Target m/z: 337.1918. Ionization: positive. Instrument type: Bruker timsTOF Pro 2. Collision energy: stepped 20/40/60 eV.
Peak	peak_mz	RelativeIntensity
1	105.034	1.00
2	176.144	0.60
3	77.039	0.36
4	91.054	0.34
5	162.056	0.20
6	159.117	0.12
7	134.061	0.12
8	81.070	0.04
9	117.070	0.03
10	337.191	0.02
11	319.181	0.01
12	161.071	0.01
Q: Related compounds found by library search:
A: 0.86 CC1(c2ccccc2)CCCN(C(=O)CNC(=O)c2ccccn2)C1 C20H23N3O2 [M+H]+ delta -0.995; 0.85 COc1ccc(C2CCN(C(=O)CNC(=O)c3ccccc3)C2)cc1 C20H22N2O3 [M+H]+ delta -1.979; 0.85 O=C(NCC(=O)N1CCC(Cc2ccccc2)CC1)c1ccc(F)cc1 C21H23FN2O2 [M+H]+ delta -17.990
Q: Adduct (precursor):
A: [M+H]+
Q: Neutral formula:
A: C21H24N2O2
Q: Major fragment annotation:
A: 176.144 C12H18N+; 105.034 C7H5O+; 77.039 C6H5+
Q: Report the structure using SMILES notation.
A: O=C(CNC(=O)c1ccccc1)NC1CCC(c2ccccc2)CC1
